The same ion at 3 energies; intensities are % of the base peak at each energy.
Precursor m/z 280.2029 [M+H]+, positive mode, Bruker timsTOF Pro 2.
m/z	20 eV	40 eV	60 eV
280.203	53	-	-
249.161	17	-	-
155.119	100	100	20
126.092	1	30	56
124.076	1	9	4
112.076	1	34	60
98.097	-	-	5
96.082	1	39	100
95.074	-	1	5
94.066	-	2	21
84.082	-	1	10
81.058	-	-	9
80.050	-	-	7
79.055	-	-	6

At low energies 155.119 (C8H15N2O+) dominates the spectrum; 96.082 (C6H10N+) does so at high energies.
Formula: C15H25N3O2
Smiles: C=CCN(CC=C)C(=O)CN1CCC(C(=O)NC)CC1
Name: 1-{[bis(prop-2-en-1-yl)carbamoyl]methyl}-N-methylpiperidine-4-carboxamide
